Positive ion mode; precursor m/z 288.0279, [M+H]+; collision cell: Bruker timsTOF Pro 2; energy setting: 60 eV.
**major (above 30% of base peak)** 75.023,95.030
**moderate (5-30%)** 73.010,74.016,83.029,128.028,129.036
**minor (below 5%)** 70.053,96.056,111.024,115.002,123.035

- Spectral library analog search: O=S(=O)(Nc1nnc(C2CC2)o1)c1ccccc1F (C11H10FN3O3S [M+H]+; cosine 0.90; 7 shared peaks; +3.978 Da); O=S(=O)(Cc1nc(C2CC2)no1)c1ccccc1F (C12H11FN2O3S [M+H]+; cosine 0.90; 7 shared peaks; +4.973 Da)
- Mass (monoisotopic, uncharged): 287.0198
- Possible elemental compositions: C7H7Cl2N9 (+1.7 ppm), C8H4F3N7S (+1.8 ppm), C10H10FN3O2S2 (+2.7 ppm), C15H7F2NOS (-3.5 ppm); 49 CHNOPSFCl formulas within 10 ppm
- Candidate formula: C10H10FN3O2S2
- Assigned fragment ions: 128.028 C4H6N3S+; 95.030 C6H4F+; 75.023 C6H3+
- Structure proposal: CCc1nnc(NS(=O)(=O)c2ccccc2F)s1
